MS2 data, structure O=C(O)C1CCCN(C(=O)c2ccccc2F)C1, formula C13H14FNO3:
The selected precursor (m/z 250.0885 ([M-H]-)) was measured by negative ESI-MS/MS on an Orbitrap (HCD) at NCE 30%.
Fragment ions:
strong (>30%): 95.030 [C6H4F-]
medium (5-30%): 93.034 [C6H5O-] 206.098 [C12H13FNO-] 250.087 [C13H13FNO3-]
weak (<5%): 75.023 [C6H3-] 139.019
